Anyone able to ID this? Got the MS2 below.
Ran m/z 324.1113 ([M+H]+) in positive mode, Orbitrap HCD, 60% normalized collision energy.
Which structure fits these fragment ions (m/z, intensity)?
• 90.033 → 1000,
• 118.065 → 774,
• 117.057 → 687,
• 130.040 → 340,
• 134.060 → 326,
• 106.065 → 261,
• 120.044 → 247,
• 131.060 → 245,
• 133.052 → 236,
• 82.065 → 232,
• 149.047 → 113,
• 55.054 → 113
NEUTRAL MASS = 323.1052
FRAGMENTS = 130.040 C7H4N3+, 82.065 C5H8N+, 55.054 C4H7+
FORMULA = C13H17N5O3S
SMILES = Cn1nnnc1-c1cccc(S(=O)(=O)N2CCC(CO)C2)c1
